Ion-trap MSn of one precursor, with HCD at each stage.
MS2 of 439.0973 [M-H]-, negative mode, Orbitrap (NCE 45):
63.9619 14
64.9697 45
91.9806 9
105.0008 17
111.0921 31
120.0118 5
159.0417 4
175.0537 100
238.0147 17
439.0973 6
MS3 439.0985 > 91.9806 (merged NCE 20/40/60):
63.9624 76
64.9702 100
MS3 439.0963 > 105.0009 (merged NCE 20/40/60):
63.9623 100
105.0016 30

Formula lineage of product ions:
C17H22F3N2O4S2- -(C16H20F3NO2S)-> CH2NO2S-
C17H22F3N2O4S2- -(C14H17F3N2O2S)-> C3H5O2S-
Question: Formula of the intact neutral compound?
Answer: C17H23F3N2O4S2
Question: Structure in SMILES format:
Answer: O=S(=O)(Cc1ccc(C(F)(F)F)cc1)NCC1CCN(S(=O)(=O)C2CC2)CC1
